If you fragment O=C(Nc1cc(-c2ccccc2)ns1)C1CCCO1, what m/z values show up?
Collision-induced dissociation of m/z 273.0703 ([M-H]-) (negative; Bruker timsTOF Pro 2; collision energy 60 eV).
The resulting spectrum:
66.000  6 = C3NO-
70.984  15
81.976  100 = C3NS-
109.051  5
138.056  9
160.022  12 = C9H6NS-
175.034  17 = C9H7N2S-
203.029  15 = C10H7N2OS-
